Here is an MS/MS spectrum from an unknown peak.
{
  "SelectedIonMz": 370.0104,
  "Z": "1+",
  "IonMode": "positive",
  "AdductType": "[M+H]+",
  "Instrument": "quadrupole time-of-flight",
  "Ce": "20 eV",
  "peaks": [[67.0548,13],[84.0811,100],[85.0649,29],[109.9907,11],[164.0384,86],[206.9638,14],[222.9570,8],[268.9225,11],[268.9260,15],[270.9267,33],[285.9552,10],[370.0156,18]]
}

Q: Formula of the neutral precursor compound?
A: C15H16BrNO3S
Q: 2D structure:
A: O=S(=O)(NCC1CCCO1)c1ccc(Br)c2ccccc12
Q: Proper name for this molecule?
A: 4-bromo-N-[(oxolan-2-yl)methyl]naphthalene-1-sulfonamide
